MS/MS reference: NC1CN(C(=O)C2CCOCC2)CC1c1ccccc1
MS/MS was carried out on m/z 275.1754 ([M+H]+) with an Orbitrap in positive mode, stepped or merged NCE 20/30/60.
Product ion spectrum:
ms2 <- data.frame(mass_to_charge = c(41.0384, 43.0177, 55.0540, 57.0697, 67.0540, 85.0646, 117.0696, 128.0617, 129.0695, 146.0963, 163.1229, 275.1753),
  RelativeIntensity = c(4, 8, 4, 13, 19, 27, 4, 4, 22, 57, 47, 100),
  label = c("C3H5+", "C2H3O+", "C4H7+", "C4H9+", "C5H7+", "C5H9O+", "C9H9+", "C10H8+", "C10H9+", "C10H12N+", "C10H15N2+", "C16H23N2O2+"))
